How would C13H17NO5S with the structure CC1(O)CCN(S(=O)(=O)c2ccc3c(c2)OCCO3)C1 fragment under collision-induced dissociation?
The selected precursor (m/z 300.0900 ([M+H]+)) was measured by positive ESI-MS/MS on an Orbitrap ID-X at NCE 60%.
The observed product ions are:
107.013|100%(C6H3O2+) 153.054|33%
151.039|9% 125.023|7%
95.049|6%(C6H7O+) 82.065|6%(C5H8N+)
79.054|5%(C6H7+) 62.018|5%
79.018|5%(C5H3O+) 135.044|4%(C8H7O2+)
55.018|3%(C3H3O+)
